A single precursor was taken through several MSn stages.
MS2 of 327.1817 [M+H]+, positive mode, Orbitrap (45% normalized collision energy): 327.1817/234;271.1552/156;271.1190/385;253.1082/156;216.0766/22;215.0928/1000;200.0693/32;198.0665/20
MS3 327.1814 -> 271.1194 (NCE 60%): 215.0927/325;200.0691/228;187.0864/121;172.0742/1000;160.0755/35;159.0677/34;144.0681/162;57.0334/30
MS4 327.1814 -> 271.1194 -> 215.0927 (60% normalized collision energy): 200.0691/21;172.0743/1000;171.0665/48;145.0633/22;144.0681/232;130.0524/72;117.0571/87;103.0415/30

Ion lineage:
C18H23N4O2+ -(C4H8)-> C14H15N4O2+ -(C3H4O)-> C11H11N4O+
{"formula": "C18H22N4O2", "smiles": "CCC(=O)Nc1nn(CC(C)C)c2nc3ccc(OC)cc3cc12"}
